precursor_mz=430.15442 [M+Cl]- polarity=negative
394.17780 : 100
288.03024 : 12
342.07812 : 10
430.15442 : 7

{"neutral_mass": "395.1845", "candidate_formulas": "C22H25N3O4 (+1.3 ppm), C12H26FN9O3S (-3.3 ppm), C13H30N7O3PS (-4.6 ppm); 41 CHNOPSFCl formulas within 5 ppm", "formula": "C22H25N3O4", "smiles": "CCOC1CC(NC(=O)c2cccc(NC(=O)c3cccnc3)c2)C12CCCO2", "instrument": "Orbitrap ID-X", "collision_energy": "NCE 15"}
